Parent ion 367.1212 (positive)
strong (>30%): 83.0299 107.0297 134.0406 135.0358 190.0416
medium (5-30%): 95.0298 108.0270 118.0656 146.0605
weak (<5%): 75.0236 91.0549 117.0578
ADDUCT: [M+H]+
CANDIDATE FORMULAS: C19H15FN4O3 (+3.0 ppm), C17H17F3N4S (+3.6 ppm), C15H26O6S2 (-8.6 ppm); 124 CHNOPSFCl formulas within 10 ppm
FORMULA: C19H15FN4O3
SMILES: COC(=O)c1ccc2c(c1)CCN2C(=O)c1cnn(-c2ccc(F)cc2)n1
NAME: methyl 1-[2-(4-fluorophenyl)-2H-1,2,3-triazole-4-carbonyl]-2,3-dihydro-1H-indole-5-carboxylate
INSTRUMENT: Bruker timsTOF Pro 2
COLLISION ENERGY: 60 eV
CCS: 189.1
